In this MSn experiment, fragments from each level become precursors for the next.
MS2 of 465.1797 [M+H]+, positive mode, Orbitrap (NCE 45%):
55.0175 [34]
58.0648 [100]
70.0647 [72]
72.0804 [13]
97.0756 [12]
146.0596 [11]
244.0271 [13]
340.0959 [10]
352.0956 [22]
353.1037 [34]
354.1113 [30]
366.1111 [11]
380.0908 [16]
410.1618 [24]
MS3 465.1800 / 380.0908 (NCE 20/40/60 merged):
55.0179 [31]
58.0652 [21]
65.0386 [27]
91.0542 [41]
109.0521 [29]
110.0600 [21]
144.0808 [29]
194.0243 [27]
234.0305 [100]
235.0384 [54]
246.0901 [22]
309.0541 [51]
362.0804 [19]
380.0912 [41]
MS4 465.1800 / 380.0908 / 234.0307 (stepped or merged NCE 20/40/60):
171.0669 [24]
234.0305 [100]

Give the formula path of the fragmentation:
C24H26ClN6O2+, minus C5H11N gives C19H15ClN5O2+, minus C6H11ClN2 gives C13H4N3O2+
Elemental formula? C24H25ClN6O2. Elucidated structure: C1CN(c2ccc(Nc3ncc(Cl)c(Oc4cccc(NC(=O)C=C)c4)n3)cc2)CCN1C.
